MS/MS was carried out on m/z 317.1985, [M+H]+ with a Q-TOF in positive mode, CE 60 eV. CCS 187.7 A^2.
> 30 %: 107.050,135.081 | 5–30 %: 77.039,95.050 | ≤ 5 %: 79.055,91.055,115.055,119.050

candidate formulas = C8H26FN8O2P (+3.8 ppm), C17H24N4O2 (+4.1 ppm), C14H28ClF3N2 (+6.0 ppm); 19 CHNOPSFCl formulas within 10 ppm
formula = C17H24N4O2
smiles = CC(C)COc1ccc(C(C)(C)C(=O)NCc2nnc[nH]2)cc1
